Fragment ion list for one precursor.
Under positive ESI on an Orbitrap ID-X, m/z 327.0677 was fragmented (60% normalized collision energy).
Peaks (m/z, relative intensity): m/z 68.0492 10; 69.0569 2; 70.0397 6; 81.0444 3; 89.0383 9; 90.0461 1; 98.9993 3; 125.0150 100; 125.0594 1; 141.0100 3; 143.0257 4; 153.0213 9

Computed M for [M+H]+: 327.0677 - 1.0073 = 326.0604
Taking C13H15ClN4O2S from the 51 candidates at 5 ppm (0.0 ppm error, RDBE 8).
MS2 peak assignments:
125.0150 C7H6Cl+, loss of C6H10N4O2S; chlorobenzyl
89.0383 C7H5+, loss of C6H11ClN4O2S
70.0397 C2H4N3+, loss of C11H12ClNO2S
68.0492 C4H6N+, loss of C9H10ClN3O2S
Matched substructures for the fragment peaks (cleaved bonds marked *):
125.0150 *c1cc(Cl)ccc1C
89.0383 *c1ccc(C)c(*)c1
70.0397 *n1ccnn1
68.0492 *C1CCN(*)C1
Everything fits Cc1ccc(Cl)cc1S(=O)(=O)N1CCC(n2ccnn2)C1, a C13H15ClN4O2S molecule.
